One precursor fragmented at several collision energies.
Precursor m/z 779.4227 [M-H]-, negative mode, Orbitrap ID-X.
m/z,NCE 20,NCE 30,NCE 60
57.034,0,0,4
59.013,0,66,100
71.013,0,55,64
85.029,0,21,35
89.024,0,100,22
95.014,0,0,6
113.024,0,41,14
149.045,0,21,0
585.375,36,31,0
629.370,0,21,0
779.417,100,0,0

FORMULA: C41H64O14
SMILES: CC1(C)CCC2(C(=O)O)CCC3(C)C(=CCC4C5(C)CCC(OC6OC(C(=O)O)C(OC7OCC(O)C(O)C7O)C(O)C6O)C(C)(C)C5CCC43C)C2C1O
